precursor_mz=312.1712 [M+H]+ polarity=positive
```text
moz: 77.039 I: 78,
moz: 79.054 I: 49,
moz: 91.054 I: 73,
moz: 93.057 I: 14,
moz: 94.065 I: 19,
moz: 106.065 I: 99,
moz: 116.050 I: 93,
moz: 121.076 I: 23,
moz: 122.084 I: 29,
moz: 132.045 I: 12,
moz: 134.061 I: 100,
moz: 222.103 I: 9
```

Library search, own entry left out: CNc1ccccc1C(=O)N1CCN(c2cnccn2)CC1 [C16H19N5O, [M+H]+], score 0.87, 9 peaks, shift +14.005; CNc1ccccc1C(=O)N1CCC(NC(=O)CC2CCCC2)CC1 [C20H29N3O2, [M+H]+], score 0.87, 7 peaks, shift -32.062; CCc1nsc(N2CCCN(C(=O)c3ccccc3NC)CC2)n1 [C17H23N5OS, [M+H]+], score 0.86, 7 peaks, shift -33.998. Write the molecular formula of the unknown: C18H21N3O2. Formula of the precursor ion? C18H22N3O2+. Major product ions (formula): 134.061 C8H8NO+; 116.050 C8H6N+; 106.065 C7H8N+. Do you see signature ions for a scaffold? 77.039 = phenyl. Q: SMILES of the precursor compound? CCC(=O)N(C)c1ccccc1C(=O)NCc1ccncc1C. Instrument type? Bruker timsTOF Pro 2. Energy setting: 60 eV. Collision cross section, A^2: 171.6.
